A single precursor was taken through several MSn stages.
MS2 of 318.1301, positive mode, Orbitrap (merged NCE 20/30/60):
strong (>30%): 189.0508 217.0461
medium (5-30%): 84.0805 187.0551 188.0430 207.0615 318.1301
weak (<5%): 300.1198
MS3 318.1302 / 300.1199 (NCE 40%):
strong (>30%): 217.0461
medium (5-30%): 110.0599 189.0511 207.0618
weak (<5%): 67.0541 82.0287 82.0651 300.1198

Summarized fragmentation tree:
C18H18F2NO2+, minus H2O gives C18H16F2NO+
1. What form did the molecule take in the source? [M+H]+
2. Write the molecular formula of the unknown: C18H17F2NO2
3. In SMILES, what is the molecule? O=C(c1cccc(-c2c(F)cccc2F)c1)N1CCCC(O)C1
